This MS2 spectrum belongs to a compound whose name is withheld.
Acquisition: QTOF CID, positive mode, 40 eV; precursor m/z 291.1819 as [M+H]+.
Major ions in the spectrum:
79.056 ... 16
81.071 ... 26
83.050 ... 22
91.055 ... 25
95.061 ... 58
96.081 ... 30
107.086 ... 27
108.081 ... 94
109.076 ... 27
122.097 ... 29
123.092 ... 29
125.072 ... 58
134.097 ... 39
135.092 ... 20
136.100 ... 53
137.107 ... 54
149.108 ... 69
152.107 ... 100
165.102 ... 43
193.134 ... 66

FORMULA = C15H22N4O2
SMILES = CC(NCc1ccon1)c1cc(C2CCOCC2)nn1C
